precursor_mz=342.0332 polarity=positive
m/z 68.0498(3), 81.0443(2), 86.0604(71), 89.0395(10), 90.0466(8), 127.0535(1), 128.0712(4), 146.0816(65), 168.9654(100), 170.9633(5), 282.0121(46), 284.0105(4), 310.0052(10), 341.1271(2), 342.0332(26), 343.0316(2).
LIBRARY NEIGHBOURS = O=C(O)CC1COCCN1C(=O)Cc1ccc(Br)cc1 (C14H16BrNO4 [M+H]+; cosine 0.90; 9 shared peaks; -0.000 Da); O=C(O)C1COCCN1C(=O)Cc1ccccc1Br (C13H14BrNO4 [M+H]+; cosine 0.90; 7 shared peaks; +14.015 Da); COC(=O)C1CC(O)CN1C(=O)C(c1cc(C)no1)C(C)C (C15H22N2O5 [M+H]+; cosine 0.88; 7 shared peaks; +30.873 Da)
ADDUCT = [M+H]+
NEUTRAL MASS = 341.0263
FORMULA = C14H16BrNO4
SMILES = COC(=O)C1CC(O)CN1C(=O)Cc1cccc(Br)c1
INSTRUMENT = Bruker timsTOF Pro 2
COLLISION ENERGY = 20/40/60 eV combined
CCS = 169.1
